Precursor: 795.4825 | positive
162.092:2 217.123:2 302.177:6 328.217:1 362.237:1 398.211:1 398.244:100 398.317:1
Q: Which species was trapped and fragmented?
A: [2M+H]+
Q: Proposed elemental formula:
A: C23H31N3O3
Q: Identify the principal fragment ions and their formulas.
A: 398.244 C23H32N3O3+; 302.177 C18H24NO3+
Q: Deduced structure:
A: CCn1cc(C2CN(C(=O)c3ccc(OCC4CCCCC4)cc3)CCO2)cn1
Q: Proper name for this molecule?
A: 4-[4-(cyclohexylmethoxy)benzoyl]-2-(1-ethyl-1H-pyrazol-4-yl)morpholine
Q: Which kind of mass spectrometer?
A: Bruker timsTOF Pro 2
Q: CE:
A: 40 eV
Q: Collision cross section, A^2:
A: 289.2
